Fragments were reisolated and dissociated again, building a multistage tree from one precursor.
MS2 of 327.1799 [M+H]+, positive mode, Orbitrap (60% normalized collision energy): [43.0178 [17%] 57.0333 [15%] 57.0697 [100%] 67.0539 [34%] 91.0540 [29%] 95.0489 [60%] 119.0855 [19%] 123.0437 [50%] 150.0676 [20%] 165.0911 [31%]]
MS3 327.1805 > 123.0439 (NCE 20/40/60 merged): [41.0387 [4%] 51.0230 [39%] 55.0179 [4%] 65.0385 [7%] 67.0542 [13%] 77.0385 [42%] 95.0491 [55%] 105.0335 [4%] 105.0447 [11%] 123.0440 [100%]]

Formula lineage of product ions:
C17H27O6+ -(C10H20O4)-> C7H7O2+
{"formula": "C17H26O6", "smiles": "CC(=O)OC1C=C(CO)C(=O)C(OC(=O)CC(C)C)C1C(C)C"}
